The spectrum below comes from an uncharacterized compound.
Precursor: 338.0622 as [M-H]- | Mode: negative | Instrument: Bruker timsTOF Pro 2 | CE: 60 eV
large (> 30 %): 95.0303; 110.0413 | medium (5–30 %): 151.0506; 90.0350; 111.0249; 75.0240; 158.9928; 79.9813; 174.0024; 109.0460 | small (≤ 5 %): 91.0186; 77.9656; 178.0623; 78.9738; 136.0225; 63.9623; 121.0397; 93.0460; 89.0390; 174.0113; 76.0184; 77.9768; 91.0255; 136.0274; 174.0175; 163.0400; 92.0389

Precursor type [M-H]-; M(neutral) = 338.0622 + 1.0073 = 339.0695 Da.
Of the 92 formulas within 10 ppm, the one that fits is C14H14FN3O4S (+1.7 ppm, RDBE 9).
Identify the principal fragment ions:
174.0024 C9H4NOS-, loss of C5H9FN2O3
158.9928 C6H4FO2S-, loss of C8H9N3O2
151.0506 C7H7N2O2-, loss of C7H6FNO2S
95.0303 C6H4F-, loss of C8H9N3O4S
90.0350 C6H4N-, loss of C8H9FN2O4S
79.9813 H2NO2S-, loss of C14H11FN2O2
75.0240 C6H3-, loss of C8H10FN3O4S
Which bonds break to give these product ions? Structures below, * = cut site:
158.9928 *S(=O)(=O)c1cccc(F)c1
95.0303 *c1cccc(F)c1
75.0240 *c1cccc(*)c1
Spectrum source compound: COC(=O)c1cc(C2CN(S(=O)(=O)c3cccc(F)c3)C2)n[nH]1, C14H14FN3O4S.
